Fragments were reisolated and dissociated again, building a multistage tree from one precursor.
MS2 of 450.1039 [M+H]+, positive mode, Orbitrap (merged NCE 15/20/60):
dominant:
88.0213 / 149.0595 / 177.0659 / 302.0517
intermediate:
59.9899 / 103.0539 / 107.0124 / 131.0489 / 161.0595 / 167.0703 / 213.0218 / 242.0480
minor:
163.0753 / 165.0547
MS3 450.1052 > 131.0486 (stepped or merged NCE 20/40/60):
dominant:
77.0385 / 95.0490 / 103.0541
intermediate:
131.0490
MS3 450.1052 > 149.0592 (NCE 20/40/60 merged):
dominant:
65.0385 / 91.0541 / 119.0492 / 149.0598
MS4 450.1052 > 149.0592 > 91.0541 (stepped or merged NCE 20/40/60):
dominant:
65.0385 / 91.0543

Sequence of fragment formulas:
C21H24NO6S2+ -(C12H17NO5S2)-> C9H7O+
C21H24NO6S2+ -(C12H15NO4S2)-> C9H9O2+ -(C2H2O2)-> C7H7+
Question: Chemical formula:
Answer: C21H23NO6S2
Question: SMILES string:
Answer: O=S(=O)(c1ccc2c(c1)OCCCO2)N1CCSC(c2ccc3c(c2)OCO3)CC1
